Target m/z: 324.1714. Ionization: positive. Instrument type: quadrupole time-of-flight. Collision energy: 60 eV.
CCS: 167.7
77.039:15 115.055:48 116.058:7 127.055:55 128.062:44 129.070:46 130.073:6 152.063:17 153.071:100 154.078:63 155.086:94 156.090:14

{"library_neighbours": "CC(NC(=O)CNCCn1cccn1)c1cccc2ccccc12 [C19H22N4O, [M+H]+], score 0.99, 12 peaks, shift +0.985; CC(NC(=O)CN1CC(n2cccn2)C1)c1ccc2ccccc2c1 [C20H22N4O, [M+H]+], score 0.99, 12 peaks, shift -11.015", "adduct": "[M+H]+", "candidate_formulas": "C10H23FN7O2P (+2.0 ppm), C19H21N3O2 (+2.3 ppm), C14H19F2N7 (-8.9 ppm), C12H26N3O5P (+9.6 ppm); 28 CHNOPSFCl formulas within 10 ppm", "formula": "C19H21N3O2", "fragments": "155.086 C12H11+; 154.078 C12H10+; 153.071 C12H9+; 129.070 C10H9+; 127.055 C10H7+", "diagnostic_ions": "77.039 = phenyl", "groups": "urea; benzene ring", "smiles": "Cc1cc(CNC(=O)N(C)CCc2cccc3ccccc23)on1"}
